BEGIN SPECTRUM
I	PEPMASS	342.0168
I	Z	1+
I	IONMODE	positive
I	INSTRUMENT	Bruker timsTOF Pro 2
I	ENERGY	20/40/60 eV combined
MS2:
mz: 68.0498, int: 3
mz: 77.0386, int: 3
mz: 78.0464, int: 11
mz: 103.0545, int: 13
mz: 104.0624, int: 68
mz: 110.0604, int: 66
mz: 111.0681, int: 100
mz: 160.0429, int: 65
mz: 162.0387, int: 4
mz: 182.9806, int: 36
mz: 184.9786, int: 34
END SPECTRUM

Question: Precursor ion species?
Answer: [M+H]+
Question: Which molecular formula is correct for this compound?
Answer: C14H16BrNO2S
Question: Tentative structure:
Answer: Cc1nc(CS(=O)C(C)c2cccc(Br)c2)oc1C
